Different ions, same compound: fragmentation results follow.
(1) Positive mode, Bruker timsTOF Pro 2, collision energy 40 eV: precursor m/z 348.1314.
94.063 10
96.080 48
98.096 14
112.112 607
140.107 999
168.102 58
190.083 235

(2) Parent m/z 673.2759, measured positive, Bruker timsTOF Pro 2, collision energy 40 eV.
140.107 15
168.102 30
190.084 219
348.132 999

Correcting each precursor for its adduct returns 325.1422 from 348.1314 as [M+Na]+, 325.1433 from 673.2759 as [2M+Na]+.
{"formula": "C18H19N3O3", "fragments": "from the [2M+Na]+ precursor, 348.132 C18H19N3NaO3+", "name": "1-{[3-(1-benzofuran-2-yl)-1,2,4-oxadiazol-5-yl]methyl}azocan-2-one", "smiles": "C1CCCCN(Cc2nc(-c3cc4ccccc4o3)no2)C(=O)C1"}
